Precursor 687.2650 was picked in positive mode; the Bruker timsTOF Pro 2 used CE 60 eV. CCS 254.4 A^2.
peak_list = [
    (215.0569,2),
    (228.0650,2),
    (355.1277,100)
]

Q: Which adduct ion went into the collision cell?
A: [2M+Na]+
Q: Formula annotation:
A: C17H20N2O5
Q: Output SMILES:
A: C(=O)(Nc1cccc(OCC(=O)NCC)c1)c1ccc(COC)o1
